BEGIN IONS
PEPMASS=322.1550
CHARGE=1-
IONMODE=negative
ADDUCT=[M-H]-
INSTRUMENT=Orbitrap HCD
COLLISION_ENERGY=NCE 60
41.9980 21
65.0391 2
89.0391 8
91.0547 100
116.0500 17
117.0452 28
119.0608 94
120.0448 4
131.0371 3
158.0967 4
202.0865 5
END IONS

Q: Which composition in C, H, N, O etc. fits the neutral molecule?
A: C19H21N3O2
Q: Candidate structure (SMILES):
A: CC(C)C(NC(=O)c1ccccc1)C(=O)NN=Cc1ccccc1
